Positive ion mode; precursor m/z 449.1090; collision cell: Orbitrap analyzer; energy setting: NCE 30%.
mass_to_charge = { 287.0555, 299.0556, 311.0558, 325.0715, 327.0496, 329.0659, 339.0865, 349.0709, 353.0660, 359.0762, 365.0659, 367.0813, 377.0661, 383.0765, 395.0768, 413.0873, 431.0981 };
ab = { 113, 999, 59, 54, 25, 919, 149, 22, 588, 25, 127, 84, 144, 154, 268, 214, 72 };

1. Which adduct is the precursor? [M+H]+
2. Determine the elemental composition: C21H20O11
3. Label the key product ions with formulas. 413.0873 C21H17O9+, 395.0768 C21H15O8+, 353.0660 C19H13O7+, 329.0659 C17H13O7+, 299.0556 C16H11O6+
4. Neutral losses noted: H4O2 (two waters) to 413.0873
5. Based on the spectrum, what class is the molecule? Phenylpropanoids and polyketides > Flavonoids > Flavonoid glycosides
6. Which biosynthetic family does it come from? Shikimates and Phenylpropanoids / Flavonoids
7. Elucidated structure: O=c1cc(-c2ccc(O)c(O)c2)oc2c(C3OC(CO)C(O)C(O)C3O)c(O)cc(O)c12
8. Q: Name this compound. Orientin
9. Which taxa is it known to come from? Passiflora incarnata, Vitex polygama, Trollius chinensis and others
